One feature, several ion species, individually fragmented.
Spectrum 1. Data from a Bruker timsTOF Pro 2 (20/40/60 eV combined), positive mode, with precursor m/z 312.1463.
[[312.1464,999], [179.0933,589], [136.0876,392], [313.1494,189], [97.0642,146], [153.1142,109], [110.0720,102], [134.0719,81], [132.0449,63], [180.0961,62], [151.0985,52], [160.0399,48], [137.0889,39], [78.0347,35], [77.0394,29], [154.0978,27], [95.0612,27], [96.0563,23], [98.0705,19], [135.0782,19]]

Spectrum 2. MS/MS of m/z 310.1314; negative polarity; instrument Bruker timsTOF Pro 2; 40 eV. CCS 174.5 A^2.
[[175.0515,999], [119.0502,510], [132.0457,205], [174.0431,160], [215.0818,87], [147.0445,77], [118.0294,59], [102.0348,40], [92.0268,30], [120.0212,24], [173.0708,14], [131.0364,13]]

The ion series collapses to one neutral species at 311.1390 from 312.1463 as [M+H]+, 311.1387 from 310.1314 as [M-H]-.
1. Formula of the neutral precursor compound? C16H17N5O2
2. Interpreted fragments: from the [M-H]- precursor, 215.0818 C12H11N2O2-, 175.0515 C9H7N2O2-, 132.0457 C8H6NO-, 118.0294 C7H4NO-, 102.0348 C7H4N-
3. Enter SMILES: c1(C)nnc2n1CC(NC(=O)Cc1noc3ccccc13)CC2
